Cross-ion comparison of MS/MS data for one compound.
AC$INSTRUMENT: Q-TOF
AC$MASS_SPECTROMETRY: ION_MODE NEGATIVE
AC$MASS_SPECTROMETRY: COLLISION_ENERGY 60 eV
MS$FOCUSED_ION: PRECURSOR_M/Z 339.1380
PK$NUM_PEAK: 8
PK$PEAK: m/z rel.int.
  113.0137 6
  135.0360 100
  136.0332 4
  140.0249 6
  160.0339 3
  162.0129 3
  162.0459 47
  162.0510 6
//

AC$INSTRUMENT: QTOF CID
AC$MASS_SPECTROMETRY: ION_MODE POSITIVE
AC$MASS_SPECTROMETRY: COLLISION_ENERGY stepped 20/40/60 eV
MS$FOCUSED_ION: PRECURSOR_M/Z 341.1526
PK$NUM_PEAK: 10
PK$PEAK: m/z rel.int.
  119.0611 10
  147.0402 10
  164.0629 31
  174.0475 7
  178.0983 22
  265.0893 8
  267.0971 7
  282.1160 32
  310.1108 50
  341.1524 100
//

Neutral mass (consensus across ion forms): 340.1453 from 339.1380 as [M-H]-; 340.1453 from 341.1526 as [M+H]+
formula: C17H17FN6O
fragments: from the [M-H]- precursor, 162.0459 C8H5FN3-; 140.0249 C8H2N3-
smiles: c1c(F)ccc2ncnc(NC3CC(=O)N(C)C3c3ccnn3C)c12
